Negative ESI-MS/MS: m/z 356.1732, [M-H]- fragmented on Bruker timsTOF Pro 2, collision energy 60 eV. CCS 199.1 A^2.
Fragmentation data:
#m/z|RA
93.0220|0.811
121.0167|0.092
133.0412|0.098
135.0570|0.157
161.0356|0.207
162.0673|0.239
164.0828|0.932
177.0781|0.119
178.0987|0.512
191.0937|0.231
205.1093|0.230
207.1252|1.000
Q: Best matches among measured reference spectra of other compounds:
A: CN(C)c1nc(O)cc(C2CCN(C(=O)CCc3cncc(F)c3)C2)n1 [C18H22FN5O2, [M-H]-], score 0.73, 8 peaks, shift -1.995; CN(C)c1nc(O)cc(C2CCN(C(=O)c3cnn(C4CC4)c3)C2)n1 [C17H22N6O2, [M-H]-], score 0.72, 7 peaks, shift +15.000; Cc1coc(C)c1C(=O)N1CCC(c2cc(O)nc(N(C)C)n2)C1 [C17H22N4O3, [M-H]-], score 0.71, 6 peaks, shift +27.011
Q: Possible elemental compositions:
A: C18H23N5O3 (+1.1 ppm), C10H27N7O5S (+2.9 ppm), C13H23F4N5O2 (+4.7 ppm), C15H24F5N3O (-9.7 ppm); 46 CHNOPSFCl formulas within 10 ppm
Q: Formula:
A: C18H23N5O3
Q: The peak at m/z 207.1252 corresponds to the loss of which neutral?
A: C8H7NO2
Q: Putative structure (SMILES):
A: C(=O)(c1ccc(OCC)nc1)N1CCC(c2cc(O)nc(N(C)C)n2)C1
